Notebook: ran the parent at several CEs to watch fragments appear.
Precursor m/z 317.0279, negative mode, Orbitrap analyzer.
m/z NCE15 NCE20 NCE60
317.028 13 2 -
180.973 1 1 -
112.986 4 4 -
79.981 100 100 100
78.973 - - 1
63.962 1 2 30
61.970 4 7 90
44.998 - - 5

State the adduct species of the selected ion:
[M-H]-
Which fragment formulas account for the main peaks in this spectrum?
79.981 H2NO2S-, 63.962 O2S-, 61.970 NOS-
Based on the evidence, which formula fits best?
C11H12ClFN4O2S
Structure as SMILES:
NS(=O)(=O)CCc1cn(Cc2ccc(F)c(Cl)c2)nn1
Which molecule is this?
2-{1-[(3-chloro-4-fluorophenyl)methyl]-1H-1,2,3-triazol-4-yl}ethane-1-sulfonamide
